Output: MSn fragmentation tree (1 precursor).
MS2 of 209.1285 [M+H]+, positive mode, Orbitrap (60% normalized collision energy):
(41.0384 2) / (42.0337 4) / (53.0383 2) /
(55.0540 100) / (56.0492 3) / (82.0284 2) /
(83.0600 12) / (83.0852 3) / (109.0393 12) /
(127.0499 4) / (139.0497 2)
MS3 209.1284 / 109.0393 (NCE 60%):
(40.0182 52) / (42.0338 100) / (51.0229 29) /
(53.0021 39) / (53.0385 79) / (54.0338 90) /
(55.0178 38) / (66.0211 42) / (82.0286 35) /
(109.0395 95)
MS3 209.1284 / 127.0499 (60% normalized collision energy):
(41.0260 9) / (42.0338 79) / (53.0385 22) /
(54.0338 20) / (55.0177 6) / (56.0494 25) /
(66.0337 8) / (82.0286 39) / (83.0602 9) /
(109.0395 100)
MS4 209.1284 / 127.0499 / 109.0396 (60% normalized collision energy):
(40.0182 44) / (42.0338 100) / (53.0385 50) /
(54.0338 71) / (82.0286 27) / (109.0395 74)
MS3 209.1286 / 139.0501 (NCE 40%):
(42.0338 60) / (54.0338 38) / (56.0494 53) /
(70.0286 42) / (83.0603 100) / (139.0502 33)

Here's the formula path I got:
C11H17N2O2+, minus C6H12O gives C5H5N2O+
C11H17N2O2+, minus C6H10 gives C5H7N2O2+, minus H2O gives C5H5N2O+
C11H17N2O2+, minus C5H10 gives C6H7N2O2+
- So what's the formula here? C11H16N2O2
- Enter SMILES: Cn1cc(C(=O)O)c(C2CCCCC2)n1
- What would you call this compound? 3-cyclohexyl-1-methyl-1H-pyrazole-4-carboxylic acid
